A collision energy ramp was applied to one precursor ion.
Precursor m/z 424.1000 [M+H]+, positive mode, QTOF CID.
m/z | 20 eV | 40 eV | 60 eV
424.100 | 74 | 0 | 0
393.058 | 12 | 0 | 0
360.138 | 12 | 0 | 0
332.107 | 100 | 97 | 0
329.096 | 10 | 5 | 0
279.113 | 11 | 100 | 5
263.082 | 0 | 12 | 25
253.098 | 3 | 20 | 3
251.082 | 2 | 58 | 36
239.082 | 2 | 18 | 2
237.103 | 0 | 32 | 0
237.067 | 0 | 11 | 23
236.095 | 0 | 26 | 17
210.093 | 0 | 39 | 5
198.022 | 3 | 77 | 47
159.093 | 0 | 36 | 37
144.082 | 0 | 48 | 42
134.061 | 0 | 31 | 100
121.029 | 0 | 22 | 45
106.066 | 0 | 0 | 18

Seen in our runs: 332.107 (C16H18N3O3S+) tops the low-energy scan, 134.061 (C8H8NO+) tops the high-energy scan.
fragments: 393.058 C17H17N2O5S2+, 360.138 C18H22N3O3S+, 332.107 C16H18N3O3S+, 237.103 C15H13N2O+, 210.093 C14H12NO+, 198.022 C8H8NO3S+, 159.093 C10H11N2+, 144.082 C10H10N+
formula: C18H21N3O5S2
smiles: c1cc(S(=O)(=O)NC)ccc1C(=O)Nc1ccc(C)c(N2CCCS2(=O)=O)c1
